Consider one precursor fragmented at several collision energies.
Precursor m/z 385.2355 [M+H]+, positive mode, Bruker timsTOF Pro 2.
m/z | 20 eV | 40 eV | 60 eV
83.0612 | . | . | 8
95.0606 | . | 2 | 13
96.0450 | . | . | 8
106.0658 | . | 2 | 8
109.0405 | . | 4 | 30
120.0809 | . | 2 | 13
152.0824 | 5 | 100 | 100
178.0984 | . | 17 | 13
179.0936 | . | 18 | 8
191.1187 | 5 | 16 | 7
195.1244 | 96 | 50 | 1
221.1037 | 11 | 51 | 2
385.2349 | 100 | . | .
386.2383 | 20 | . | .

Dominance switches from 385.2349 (C20H29N6O2+) to 152.0824 (C7H10N3O+) across the collision energy range.
{"fragments": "221.1037 C10H13N4O2+; 195.1244 C9H15N4O+; 191.1187 C11H15N2O+; 179.0936 C8H11N4O+; 178.0984 C9H12N3O+; 152.0824 C7H10N3O+; 120.0809 C8H10N+; 109.0405 C5H5N2O+", "formula": "C20H28N6O2", "smiles": "C(NC(=O)N1CCN(c2nccc(OC)n2)CC1)C(c1cccnc1)C(C)C", "name": "4-(4-methoxypyrimidin-2-yl)-N-[3-methyl-2-(pyridin-3-yl)butyl]piperazine-1-carboxamide"}
